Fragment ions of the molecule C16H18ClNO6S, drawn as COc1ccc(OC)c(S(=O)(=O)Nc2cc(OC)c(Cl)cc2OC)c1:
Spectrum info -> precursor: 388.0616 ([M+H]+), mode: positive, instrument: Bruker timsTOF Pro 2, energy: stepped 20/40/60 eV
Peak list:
m (5-30%) at m/z 123.044 [C7H7O2+],123.069 [C7H9NO+],138.068,144.022 [C6H7ClNO+].
s (30-100%) at m/z 172.017 [C7H7ClNO2+],187.040.
Ion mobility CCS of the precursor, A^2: 180.8
